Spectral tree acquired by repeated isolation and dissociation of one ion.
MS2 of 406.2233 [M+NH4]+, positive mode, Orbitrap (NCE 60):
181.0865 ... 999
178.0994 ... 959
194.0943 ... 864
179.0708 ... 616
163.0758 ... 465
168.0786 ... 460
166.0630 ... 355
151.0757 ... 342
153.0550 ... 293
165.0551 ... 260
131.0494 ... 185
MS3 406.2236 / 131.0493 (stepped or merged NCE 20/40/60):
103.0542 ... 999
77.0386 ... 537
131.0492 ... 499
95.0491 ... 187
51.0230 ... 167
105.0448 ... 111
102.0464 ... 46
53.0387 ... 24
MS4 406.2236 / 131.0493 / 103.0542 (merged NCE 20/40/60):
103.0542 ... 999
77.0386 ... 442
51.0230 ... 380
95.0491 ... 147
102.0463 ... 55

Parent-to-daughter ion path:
C22H32NO6+, minus C13H25NO5 gives C9H7O+, minus CO gives C8H7+
What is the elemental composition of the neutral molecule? C22H28O6. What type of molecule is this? Phenylpropanoids and polyketides > Cinnamyl alcohols. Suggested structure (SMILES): c1(C=CCO)ccc(OC(C)Cc2cc(OC)c(OC)c(OC)c2)c(OC)c1.
